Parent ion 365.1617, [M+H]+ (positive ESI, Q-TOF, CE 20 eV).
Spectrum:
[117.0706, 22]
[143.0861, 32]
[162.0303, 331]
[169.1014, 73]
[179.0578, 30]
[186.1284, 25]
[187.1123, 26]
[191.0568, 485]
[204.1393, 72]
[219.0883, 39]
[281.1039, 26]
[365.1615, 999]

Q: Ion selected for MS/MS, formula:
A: C20H21N4O3+
Q: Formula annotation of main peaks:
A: 219.0883 C10H11N4O2+, 204.1393 C13H18NO+, 191.0568 C8H7N4O2+, 179.0578 C7H7N4O2+, 169.1014 C13H13+, 162.0303 C7H4N3O2+, 143.0861 C11H11+
Q: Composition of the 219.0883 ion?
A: C10H11N4O2+
Q: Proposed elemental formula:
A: C20H20N4O3
Q: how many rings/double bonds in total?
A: 13
Q: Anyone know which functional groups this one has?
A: amide, benzene ring, pyridine, pyrrolidine, imidazole
Q: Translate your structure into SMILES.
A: O=C(c1ccc2[nH]c(=O)[nH]c2n1)N1CC(c2ccccc2)C2COCCC21
